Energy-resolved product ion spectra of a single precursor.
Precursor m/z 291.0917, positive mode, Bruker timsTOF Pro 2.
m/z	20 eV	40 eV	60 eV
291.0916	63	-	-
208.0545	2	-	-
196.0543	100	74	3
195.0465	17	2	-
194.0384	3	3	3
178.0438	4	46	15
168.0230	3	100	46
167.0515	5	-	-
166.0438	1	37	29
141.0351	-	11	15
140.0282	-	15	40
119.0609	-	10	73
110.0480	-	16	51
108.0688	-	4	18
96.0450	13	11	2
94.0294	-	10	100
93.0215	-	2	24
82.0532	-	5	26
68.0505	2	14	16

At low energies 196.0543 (C8H10N3OS+) dominates the spectrum; 94.0294 (C5H4NO+) does so at high energies.
Give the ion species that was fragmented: [M+H]+. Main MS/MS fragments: 196.0543 C8H10N3OS+; 178.0438 C8H8N3S+; 168.0230 C6H6N3OS+; 166.0438 C7H8N3S+; 140.0282 C5H6N3S+; 96.0450 C5H6NO+; 94.0294 C5H4NO+; 68.0505 C4H6N+. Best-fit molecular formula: C13H14N4O2S. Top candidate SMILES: CCn1c(SCc2conc2C)nnc1-c1ccco1.
